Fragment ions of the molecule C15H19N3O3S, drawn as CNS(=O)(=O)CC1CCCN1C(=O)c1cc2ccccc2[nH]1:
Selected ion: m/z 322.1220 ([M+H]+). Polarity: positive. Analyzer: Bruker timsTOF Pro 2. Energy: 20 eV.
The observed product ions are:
{"data": [[144.046, 25], [148.043, 2], [179.086, 14], [205.064, 5], [227.118, 4], [291.081, 100], [293.078, 5]]}
Ion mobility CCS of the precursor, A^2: 172.4
